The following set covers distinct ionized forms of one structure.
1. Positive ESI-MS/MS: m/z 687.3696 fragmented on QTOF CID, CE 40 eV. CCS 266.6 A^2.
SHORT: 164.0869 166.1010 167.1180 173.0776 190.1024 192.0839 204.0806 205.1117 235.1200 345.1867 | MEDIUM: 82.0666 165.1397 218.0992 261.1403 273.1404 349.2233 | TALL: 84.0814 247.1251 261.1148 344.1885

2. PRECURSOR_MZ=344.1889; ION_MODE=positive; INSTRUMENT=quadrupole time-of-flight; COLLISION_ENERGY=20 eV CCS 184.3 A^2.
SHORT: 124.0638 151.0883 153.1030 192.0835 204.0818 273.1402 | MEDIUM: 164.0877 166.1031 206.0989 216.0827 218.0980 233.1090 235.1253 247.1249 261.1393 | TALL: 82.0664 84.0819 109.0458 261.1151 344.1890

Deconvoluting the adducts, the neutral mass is 343.1812 from 687.3696 as [2M+H]+; 343.1816 from 344.1889 as [M+H]+.
{"formula": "C18H22FN5O", "fragments": "from the [M+H]+ precursor, 261.1151 C13H14FN4O+, 164.0877 C10H11FN+, 109.0458 C7H6F+, 84.0819 C5H10N+, 82.0664 C5H8N+", "smiles": "C1CNCCC1n1cc(C(=O)N(Cc2ccccc2F)C2CC2)nn1"}
